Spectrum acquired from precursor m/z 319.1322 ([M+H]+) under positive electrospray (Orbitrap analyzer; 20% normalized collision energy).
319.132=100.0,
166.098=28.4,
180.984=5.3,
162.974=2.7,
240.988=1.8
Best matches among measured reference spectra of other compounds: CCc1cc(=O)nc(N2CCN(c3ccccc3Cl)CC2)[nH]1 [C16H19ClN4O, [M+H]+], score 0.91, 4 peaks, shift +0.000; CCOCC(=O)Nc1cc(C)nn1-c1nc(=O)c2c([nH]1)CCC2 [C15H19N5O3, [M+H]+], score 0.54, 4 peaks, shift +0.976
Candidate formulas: C8H21Cl2FN8 (-0.3 ppm), C16H19ClN4O (+0.6 ppm), C11H24F2N2O2S2 (+0.6 ppm), C11H19ClF4N4 (+4.7 ppm); 26 CHNOPSFCl formulas within 5 ppm
Which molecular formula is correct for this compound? C16H19ClN4O
Structural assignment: Cc1[nH]c(N2CCN(c3cccc(Cl)c3)CC2)nc(=O)c1C
